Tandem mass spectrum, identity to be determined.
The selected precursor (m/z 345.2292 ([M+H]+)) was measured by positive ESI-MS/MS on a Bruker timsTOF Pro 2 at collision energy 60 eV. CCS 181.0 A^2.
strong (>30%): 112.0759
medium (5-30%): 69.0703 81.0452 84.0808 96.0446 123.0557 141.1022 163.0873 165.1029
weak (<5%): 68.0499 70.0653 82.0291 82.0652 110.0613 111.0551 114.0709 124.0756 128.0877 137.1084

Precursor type [M+H]+; M(neutral) = 345.2292 - 1.0073 = 344.2219 Da.
Candidates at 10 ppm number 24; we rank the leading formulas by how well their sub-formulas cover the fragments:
C12H25FN10O +6.5 ppm, 91%
C19H28N4O2 +2.0 ppm, 90%
C16H29FN4O3 -1.3 ppm, 87%
C17H33N2O3P -2.8 ppm, 86%
C16H32N4O2S -7.8 ppm, 86%
Fragment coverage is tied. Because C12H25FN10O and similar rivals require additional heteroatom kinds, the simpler C19H28N4O2 is chosen (+2.0 ppm; RDBE 8).
Main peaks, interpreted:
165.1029 C9H13N2O+, loss of C10H16N2O
163.0873 C9H11N2O+, loss of C10H18N2O
141.1022 C7H13N2O+, loss of C12H16N2O
123.0557 C6H7N2O+, loss of C13H22N2O
112.0759 C6H10NO+, loss of C13H19N3O
81.0452 C4H5N2+, loss of C15H24N2O2
69.0703 C5H9+, loss of C14H20N4O2
Annotated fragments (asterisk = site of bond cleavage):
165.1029 *Oc1cccnc1N1CCCC1
163.0873 *Oc1cccnc1N1CCCC1
123.0557 *N(*)CCC1CCNC1=O
112.0759 *CCC1CCNC1=O
The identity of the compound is O=C1NCCC1CCN1CCC(Oc2cccnc2N2CCCC2)C1, formula C19H28N4O2.
